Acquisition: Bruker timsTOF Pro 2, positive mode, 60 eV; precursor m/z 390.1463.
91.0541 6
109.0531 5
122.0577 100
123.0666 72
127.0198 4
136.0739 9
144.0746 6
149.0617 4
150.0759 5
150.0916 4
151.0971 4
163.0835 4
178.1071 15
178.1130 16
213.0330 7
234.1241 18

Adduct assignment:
[M+Na]+
Formulas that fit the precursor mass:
C17H25N3O4S (+1.4 ppm), C15H22FN7OS (-5.4 ppm), C19H23F2NO4 (-6.6 ppm); 71 CHNOPSFCl formulas within 10 ppm
Give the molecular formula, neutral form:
C17H25N3O4S
For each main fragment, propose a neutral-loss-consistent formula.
213.0330 C8H9N2O3S+, 136.0739 C6H11NNaO+, 122.0577 C5H9NNaO+
Chemical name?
N-ethyl-1-[2-(N-methylbenzenesulfonamido)acetyl]piperidine-3-carboxamide
Candidate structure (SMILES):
C1CCC(C(=O)NCC)CN1C(=O)CN(C)S(=O)(=O)c1ccccc1
